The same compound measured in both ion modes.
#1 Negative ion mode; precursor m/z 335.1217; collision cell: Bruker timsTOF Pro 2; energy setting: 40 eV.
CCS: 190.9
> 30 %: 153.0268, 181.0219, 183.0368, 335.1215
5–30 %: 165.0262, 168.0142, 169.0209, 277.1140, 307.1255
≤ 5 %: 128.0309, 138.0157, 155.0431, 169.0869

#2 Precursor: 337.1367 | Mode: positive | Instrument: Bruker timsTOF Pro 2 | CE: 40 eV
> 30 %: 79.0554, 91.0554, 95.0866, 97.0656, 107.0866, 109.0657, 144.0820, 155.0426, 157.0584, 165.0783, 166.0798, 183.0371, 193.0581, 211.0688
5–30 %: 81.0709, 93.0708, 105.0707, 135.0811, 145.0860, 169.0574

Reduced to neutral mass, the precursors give 336.1290 from 335.1217 as [M-H]-; 336.1294 from 337.1367 as [M+H]+.
1. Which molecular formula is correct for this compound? C17H18F2N2O3
2. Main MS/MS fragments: from the [M-H]- precursor, 307.1255 C16H17F2N2O2-; 183.0368 C11H4FN2-; 181.0219 C8H3F2N2O-; 168.0142 C7H2F2N2O-; 153.0268 C7H3F2N2-
3. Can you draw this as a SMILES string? O=C1CN(C(=O)C2CC2C2CCOCC2)c2cc(F)c(F)cc2N1
